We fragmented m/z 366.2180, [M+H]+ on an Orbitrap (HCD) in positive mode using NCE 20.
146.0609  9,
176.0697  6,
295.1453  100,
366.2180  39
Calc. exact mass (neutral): 365.2115. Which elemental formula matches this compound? C19H28FN3O3. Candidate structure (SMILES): COc1ccccc1C(CNC(=O)N1CCC(F)(CO)C1)N1CCCC1.
